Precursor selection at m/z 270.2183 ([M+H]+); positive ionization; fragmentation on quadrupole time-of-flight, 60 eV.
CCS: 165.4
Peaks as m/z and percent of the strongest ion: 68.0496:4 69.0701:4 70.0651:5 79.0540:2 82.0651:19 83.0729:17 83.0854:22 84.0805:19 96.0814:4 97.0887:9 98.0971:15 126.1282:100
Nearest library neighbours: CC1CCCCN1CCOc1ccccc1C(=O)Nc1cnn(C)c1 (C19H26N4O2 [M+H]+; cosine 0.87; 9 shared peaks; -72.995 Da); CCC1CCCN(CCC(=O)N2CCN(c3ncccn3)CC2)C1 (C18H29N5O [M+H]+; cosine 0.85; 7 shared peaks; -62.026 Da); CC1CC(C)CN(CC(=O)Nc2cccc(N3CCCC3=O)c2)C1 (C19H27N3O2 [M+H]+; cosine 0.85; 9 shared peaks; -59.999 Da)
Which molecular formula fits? C14H27N3O2
Fragment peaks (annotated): 126.1282 C8H16N+; 83.0854 C6H11+; 82.0651 C5H8N+
Fingerprint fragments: 84.0805 = tetrahydropyridinium (piperidine type)
Common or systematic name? 2-[N-ethyl-2-(3-ethylpiperidin-1-yl)acetamido]-N-methylacetamide
Top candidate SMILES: CCC1CCCN(CC(=O)N(CC)CC(=O)NC)C1
